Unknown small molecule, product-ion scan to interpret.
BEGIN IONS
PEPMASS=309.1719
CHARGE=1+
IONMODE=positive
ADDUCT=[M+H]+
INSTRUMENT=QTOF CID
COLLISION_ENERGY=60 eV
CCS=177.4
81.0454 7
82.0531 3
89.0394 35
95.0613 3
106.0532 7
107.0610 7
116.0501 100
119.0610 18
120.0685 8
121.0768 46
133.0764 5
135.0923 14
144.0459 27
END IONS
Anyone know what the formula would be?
C18H20N4O
What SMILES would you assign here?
Cc1cc(C#N)ccc1C(=O)N(C)CC1CCn2ccnc2C1
